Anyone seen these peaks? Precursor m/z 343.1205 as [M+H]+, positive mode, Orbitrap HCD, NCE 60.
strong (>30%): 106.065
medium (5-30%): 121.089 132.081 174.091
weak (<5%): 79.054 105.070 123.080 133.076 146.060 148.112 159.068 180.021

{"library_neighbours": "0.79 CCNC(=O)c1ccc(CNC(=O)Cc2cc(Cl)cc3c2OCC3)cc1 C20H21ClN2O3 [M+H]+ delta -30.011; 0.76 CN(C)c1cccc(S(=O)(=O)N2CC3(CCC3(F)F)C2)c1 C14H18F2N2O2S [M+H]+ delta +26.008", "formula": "C19H19ClN2O2", "fragments": "132.081 C9H10N+; 121.089 C8H11N+; 106.065 C7H8N+", "groups": "imide; aniline nitrogen; benzene ring; aryl chloride", "smiles": "CCc1ccc(NC2CC(=O)N(c3ccc(Cl)cc3C)C2=O)cc1"}
